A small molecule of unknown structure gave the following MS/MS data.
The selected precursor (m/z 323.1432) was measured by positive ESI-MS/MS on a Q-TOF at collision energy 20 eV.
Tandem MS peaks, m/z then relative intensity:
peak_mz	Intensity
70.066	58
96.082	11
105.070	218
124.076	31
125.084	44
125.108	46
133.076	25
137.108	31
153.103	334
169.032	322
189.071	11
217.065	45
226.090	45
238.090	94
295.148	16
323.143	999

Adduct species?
[M+H]+
What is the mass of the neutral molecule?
322.1351
Name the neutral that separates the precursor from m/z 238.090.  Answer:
C4H7NO
Anything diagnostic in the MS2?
70.066 = pyrrolinium (proline/pyrrolidine immonium)
Which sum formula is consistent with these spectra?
C16H22N2O3S
rdbe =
7
Annotated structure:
C=CCN1CCC(N(C)S(=O)(=O)c2ccc(C)c(C)c2)C1=O
